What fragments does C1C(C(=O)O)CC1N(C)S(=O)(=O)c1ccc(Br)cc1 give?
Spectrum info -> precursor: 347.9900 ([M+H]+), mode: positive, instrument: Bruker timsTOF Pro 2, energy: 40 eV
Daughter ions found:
(218.9118 146) <C6H4BrO2S+> / (182.9560 238)
(172.9601 31) / (154.9496 999) <C6H4Br+>
(110.0605 28) <C6H8NO+> / (99.0448 56) <C5H7O2+>
(81.0343 20) <C5H5O+>
